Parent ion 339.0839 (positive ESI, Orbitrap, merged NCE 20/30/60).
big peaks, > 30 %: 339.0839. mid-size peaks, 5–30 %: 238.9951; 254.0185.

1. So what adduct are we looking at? [M+Na]+
2. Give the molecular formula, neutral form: C17H16O6
3. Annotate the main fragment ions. 254.0185 C12H7NaO5+; 238.9951 C11H4NaO5+
4. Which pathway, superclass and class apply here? Shikimates and Phenylpropanoids / Coumarins
5. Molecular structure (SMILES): C=C(C)C(O)COc1c2ccoc2c(OC)c2oc(=O)ccc12
6. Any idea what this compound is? Apaensin
7. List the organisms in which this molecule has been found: Angelica dahurica
